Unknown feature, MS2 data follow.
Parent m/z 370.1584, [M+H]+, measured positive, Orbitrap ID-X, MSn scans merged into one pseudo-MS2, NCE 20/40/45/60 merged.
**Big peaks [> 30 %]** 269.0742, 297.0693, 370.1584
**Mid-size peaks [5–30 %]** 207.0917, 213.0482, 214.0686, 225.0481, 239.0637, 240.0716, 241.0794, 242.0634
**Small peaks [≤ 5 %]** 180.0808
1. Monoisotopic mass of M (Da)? 369.1511
2. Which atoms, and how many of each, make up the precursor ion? C20H24N3O2S+
3. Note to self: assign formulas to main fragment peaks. 297.0693 C16H13N2O2S+, 269.0742 C15H13N2OS+, 241.0794 C14H13N2S+
4. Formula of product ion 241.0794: C14H13N2S+
5. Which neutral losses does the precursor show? C4H11N (diethylamine) to 297.0693
6. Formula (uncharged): C20H23N3O2S
7. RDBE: 11
8. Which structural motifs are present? amide; pyridine; furan; thiophene
9. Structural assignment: CCN(CC)C(=O)c1sc2nc(-c3ccco3)c3c(c2c1N)CCCC3
